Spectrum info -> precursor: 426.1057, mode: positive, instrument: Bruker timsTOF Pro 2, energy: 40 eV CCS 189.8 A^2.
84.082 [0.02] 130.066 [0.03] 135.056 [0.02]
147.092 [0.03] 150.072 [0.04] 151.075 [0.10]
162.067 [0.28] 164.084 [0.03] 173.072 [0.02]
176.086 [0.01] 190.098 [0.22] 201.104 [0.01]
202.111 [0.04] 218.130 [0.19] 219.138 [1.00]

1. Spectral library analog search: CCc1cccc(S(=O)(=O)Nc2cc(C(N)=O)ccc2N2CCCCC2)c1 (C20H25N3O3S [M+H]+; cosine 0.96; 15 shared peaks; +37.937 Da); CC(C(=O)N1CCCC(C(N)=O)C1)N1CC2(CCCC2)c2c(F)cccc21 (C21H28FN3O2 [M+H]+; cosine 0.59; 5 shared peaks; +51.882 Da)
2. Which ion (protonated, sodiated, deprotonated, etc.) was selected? [M+H]+
3. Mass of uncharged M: 425.0976
4. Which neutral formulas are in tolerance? C19H19Cl2F2N5 (-0.3 ppm), C19H21ClFN3O3S (+1.9 ppm), C14H15F4N5O6 (+6.1 ppm); 234 CHNOPSFCl formulas within 10 ppm
5. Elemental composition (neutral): C19H21ClFN3O3S
6. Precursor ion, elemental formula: C19H22ClFN3O3S+
7. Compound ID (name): 3-(2-chloro-4-fluoro-5-methylbenzenesulfonamido)-4-(piperidin-1-yl)benzamide
8. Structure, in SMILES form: Cc1cc(S(=O)(=O)Nc2cc(C(N)=O)ccc2N2CCCCC2)c(Cl)cc1F
